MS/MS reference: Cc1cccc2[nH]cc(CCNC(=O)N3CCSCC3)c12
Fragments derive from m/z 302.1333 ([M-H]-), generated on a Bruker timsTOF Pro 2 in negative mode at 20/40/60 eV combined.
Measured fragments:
(302.1340, 100)[C16H20N3OS-] (268.1452, 4)[C16H18N3O-] (242.1300, 65)[C14H16N3O-] (199.0876, 27)[C12H11N2O-] (173.1085, 41)[C11H13N2-] (102.0380, 15)[C4H8NS-]
Collision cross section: 168.6
